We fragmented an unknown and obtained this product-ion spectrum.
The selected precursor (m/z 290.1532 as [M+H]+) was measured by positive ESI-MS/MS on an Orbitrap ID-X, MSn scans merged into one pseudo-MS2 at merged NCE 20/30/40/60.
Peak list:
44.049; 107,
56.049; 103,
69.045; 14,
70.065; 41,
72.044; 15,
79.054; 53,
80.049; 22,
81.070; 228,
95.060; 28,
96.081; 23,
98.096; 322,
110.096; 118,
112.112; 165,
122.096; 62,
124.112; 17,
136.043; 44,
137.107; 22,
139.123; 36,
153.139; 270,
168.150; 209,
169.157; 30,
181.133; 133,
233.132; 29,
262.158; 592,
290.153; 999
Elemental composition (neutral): C12H23N3O3S. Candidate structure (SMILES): CCS(=O)(=O)NCCN1CC(=O)NC2CCCCC21.
